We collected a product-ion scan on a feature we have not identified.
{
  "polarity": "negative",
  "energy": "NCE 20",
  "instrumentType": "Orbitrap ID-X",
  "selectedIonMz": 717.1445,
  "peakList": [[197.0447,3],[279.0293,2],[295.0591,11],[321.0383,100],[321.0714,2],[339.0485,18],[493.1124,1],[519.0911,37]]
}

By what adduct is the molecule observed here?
[M-H]-
Write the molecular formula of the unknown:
C36H30O16
Functional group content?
carboxylic acid; ester; phenol; benzene ring
Assigned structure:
O=C(C=Cc1ccc(O)c2c1C(C(=O)OC(Cc1ccc(O)c(O)c1)C(=O)O)C(c1ccc(O)c(O)c1)O2)OC(Cc1ccc(O)c(O)c1)C(=O)O
Structure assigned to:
Salvianolic acid B
From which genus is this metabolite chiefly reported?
Salvia
